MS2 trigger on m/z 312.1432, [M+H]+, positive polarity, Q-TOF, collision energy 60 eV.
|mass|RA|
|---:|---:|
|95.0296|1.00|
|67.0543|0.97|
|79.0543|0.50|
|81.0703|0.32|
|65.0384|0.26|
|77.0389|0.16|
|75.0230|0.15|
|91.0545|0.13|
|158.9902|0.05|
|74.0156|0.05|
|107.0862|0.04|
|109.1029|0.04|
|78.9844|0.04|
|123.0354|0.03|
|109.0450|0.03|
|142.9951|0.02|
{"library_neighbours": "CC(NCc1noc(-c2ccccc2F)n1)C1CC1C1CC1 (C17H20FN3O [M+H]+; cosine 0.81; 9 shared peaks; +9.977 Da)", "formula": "C16H22FNO2S", "fragments": "95.0296 C6H4F+; 91.0545 C7H7+; 81.0703 C6H9+; 79.0543 C6H7+; 77.0389 C6H5+; 75.0230 C6H3+; 67.0543 C5H7+; 65.0384 C5H5+", "diagnostic_ions": "109.0450 = fluorobenzyl, 77.0389 = phenyl", "smiles": "O=S(=O)(CCNC1(C2CCC2)CCC1)c1ccc(F)cc1"}
